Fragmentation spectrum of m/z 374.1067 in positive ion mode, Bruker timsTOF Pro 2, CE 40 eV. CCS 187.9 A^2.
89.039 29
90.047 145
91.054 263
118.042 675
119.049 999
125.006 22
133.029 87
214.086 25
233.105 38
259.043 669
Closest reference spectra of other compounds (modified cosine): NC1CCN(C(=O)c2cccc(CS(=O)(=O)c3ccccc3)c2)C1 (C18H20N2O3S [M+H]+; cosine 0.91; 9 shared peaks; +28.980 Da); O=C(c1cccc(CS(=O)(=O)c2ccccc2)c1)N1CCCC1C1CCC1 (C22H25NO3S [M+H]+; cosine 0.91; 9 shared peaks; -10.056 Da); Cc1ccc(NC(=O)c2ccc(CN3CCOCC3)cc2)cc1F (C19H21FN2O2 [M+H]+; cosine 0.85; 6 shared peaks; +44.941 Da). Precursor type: [M+H]+. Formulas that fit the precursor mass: C10H19ClF2N7O2P (-0.1 ppm), C12H22ClF5NO2P (-0.7 ppm), C19H19NO5S (+2.8 ppm), C17H13F6N3 (-5.2 ppm), C9H21Cl2N9OS (+7.3 ppm); 118 CHNOPSFCl formulas within 10 ppm. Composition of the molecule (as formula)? C19H19NO5S. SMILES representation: O=C(O)C1CCN(C(=O)c2cccc(CS(=O)(=O)c3ccccc3)c2)C1.
